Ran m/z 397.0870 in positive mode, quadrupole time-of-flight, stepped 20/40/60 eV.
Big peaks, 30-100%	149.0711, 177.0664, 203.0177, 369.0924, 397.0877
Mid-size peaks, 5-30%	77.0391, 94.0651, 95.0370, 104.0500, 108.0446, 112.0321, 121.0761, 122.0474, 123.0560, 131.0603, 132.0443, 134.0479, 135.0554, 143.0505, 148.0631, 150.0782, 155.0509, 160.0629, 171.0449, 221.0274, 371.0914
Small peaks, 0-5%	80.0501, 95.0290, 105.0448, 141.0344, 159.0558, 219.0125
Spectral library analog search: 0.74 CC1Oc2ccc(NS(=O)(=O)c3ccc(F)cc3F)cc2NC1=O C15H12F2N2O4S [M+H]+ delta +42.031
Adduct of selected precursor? [M+H]+
So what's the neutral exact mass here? 396.0791
What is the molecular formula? C17H17FN2O6S
Degree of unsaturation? 10
Substructures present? lactam; methoxy; aniline nitrogen; sulfonamide; benzene ring; aryl fluoride
Annotation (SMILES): COc1cc(F)c(S(=O)(=O)Nc2ccc3c(c2)NC(=O)C(C)O3)cc1OC
